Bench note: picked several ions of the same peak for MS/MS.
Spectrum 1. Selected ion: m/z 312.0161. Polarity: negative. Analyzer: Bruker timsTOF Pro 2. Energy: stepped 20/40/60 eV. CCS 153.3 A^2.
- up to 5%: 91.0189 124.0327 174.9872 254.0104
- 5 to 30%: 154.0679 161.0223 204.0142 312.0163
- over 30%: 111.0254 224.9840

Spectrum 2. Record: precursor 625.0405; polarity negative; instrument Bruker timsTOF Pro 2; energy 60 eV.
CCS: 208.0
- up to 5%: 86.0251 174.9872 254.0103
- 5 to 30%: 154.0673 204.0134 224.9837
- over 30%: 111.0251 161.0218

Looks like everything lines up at 313.0234 from 312.0161 as [M-H]-; 313.0239 from 625.0405 as [2M-H]- neutral.
- Neutral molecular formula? C10H10F3NO5S
- Formula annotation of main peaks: from the [M-H]- precursor, 254.0104 C8H7F3NO3S-; 224.9840 C7H4F3O3S-; 204.0142 C7H7FNO3S-; 161.0223 C7H4F3O-; 111.0254 C6H4FO-
- Name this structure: 2-[N-methyl-2-(difluoromethoxy)-5-fluorobenzenesulfonamido]acetic acid
- Give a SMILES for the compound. CN(CC(=O)O)S(=O)(=O)c1cc(F)ccc1OC(F)F
